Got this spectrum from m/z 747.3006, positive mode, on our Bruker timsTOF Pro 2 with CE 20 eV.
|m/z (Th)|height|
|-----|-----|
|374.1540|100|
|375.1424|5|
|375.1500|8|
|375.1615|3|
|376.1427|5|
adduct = [2M+H]+
neutral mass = 373.1460
formula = C19H23N3O3S
precursor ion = C38H47N6O6S2+
rdbe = 10
